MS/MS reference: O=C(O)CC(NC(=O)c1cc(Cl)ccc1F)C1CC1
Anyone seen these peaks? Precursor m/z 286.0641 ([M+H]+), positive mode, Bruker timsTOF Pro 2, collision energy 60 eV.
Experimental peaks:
[
    71.0498,0.05 = C4H7O+
    93.0155,0.02
    94.0221,0.03 = C6H3F+
    108.9849,0.25
    128.9910,1.00 = C6H3ClF+
]
CCS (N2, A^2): 161.2
